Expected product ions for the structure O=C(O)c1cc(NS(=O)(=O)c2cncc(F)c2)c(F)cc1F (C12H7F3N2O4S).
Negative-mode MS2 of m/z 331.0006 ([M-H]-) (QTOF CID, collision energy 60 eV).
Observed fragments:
128.0319 100
108.0251 73
96.0250 65
88.0189 57
87.0111 34
183.0356 25
163.0297 15
203.0419 13
Collision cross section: 161.3
